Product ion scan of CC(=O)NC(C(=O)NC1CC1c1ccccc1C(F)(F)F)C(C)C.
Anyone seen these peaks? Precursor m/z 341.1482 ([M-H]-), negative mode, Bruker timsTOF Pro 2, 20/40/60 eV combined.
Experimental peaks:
133.046 | 0.109 "C9H6F-"
140.051 | 0.171 "C10H6N-"
140.072 | 0.074 "C7H10NO2-"
145.027 | 0.584 "C7H4F3-"
160.057 | 0.141 "C10H7FN-"
168.045 | 0.073
170.062 | 0.035
239.118 | 0.044 "C15H15N2O-"
259.124 | 0.028 "C15H16FN2O-"
299.138 | 0.614 "C15H18F3N2O-"
301.136 | 0.111 "C17H18FN2O2-"
341.149 | 1.000 "C17H20F3N2O2-"
CCS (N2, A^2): 178.4
